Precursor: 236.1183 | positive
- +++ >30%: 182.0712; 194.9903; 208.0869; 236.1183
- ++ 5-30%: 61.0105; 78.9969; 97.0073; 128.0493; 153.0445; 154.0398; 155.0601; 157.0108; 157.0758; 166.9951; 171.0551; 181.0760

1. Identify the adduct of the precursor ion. [M+H-H2O]+
2. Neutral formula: C15H15N3O
3. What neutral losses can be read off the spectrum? C2H4 (ethylene) to 208.0869
4. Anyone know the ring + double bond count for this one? 10
5. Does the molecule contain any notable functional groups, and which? alcohol; nitrile; benzene ring; pyridine; piperidine
6. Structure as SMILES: N#Cc1cc2ccccc2nc1N1CCC(O)CC1
7. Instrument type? Orbitrap ID-X, MSn scans merged into one pseudo-MS2
8. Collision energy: merged NCE 20/40/45/60
